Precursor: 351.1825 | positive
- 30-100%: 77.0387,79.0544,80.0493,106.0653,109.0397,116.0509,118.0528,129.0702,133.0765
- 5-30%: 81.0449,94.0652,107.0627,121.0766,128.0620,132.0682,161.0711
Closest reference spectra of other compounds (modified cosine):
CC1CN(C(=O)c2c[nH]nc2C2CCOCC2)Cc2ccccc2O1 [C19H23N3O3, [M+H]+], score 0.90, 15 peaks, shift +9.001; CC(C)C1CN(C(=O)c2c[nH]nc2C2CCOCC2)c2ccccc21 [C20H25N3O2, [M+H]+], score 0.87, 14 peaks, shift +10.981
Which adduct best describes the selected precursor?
[M+H]+
Possible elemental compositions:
C14H28Cl2N6 (-0.1 ppm), C14H27ClF4N2O (+1.2 ppm), C12H24ClFN8O (+1.9 ppm), C20H22N4O2 (+2.7 ppm), C12H26N6O4S (+4.6 ppm); 44 CHNOPSFCl formulas within 10 ppm
Provide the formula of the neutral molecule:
C20H22N4O2
Annotate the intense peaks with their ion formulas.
133.0765 C8H9N2+, 106.0653 C7H8N+, 79.0544 C6H7+
Diagnostic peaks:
77.0387 = phenyl
Annotation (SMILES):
N#CC1CN(C(=O)c2c[nH]nc2C2CCOCC2)CC1c1ccccc1
Instrument:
Bruker timsTOF Pro 2
Energy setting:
60 eV
Collision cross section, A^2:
184.2
